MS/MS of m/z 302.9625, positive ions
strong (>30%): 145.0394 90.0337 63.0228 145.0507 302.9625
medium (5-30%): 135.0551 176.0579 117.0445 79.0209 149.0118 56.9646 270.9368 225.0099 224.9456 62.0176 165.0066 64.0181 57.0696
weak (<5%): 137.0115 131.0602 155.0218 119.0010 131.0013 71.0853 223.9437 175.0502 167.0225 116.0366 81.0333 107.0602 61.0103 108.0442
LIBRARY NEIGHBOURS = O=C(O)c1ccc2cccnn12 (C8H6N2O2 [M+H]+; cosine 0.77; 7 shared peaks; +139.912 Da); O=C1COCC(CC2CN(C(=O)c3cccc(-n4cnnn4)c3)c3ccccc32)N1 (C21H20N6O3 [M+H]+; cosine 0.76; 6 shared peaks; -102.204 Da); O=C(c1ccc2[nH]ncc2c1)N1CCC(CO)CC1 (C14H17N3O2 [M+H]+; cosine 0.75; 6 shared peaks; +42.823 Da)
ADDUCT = [M+H]+
FORMULA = C9H7IN2O2
FRAGMENTS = 270.9368 C8H4IN2O+, 176.0579 C9H8N2O2+, 145.0394 C8H5N2O+, 135.0551 C7H7N2O+, 131.0602 C8H7N2+, 117.0445 C7H5N2+
SMILES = COC(=O)c1cccc2n[nH]c(I)c12
INSTRUMENT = Orbitrap ID-X, MSn scans merged into one pseudo-MS2
COLLISION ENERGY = merged NCE 20/40/45/60
